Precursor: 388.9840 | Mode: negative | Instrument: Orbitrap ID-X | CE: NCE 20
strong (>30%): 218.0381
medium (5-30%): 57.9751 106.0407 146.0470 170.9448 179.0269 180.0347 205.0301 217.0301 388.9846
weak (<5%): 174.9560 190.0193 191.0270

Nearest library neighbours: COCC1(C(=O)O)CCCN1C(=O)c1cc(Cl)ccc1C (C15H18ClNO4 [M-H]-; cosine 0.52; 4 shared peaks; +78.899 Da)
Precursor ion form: [M-H]-
What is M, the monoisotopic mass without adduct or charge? 389.9898
What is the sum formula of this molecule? C14H11BrN6OS
Total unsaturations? 12
Structure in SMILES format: Cc1cc(-c2nnc3sc(COc4ccc(Br)cc4)nn23)n[nH]1
